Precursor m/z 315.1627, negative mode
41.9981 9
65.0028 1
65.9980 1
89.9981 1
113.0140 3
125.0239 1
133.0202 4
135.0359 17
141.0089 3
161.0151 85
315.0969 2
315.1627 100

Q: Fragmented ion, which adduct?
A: [M-H]-
Q: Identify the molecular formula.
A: C17H21FN4O
Q: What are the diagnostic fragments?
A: 41.9981 = cyanate
Q: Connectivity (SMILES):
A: N#Cc1cc(NC(=O)N2CCC(CN3CCCC3)C2)ccc1F
Q: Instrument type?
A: Orbitrap ID-X
Q: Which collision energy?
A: NCE 20/45/60 merged
